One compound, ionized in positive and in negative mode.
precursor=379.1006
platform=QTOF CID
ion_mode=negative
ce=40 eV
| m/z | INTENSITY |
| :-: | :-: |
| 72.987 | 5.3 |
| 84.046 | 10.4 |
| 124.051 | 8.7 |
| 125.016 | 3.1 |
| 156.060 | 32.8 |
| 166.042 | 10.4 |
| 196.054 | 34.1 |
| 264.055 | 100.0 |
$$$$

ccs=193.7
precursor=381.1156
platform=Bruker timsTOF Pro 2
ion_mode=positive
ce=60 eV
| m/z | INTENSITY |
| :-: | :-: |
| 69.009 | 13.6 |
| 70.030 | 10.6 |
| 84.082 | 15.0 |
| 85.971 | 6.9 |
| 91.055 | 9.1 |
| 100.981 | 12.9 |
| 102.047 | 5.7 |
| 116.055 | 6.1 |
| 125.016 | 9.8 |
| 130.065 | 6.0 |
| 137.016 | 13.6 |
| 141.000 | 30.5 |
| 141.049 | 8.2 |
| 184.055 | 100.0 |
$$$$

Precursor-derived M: 380.1079 from 379.1006 as [M-H]-; 380.1083 from 381.1156 as [M+H]+.
- What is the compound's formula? C17H21ClN4O2S
- Exercise: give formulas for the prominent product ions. from the [M-H]- precursor, 196.054 C10H11ClNO-, 166.042 C9H9ClN-, 156.060 C6H10N3S-, 125.016 C7H6Cl-, 84.046 C4H6NO-
- Can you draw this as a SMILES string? c1ccc(Cl)c(C2CN(C(=O)Nc3nnc(CCCC)s3)CCO2)c1
- Molecule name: N-(5-butyl-1,3,4-thiadiazol-2-yl)-2-(2-chlorophenyl)morpholine-4-carboxamide
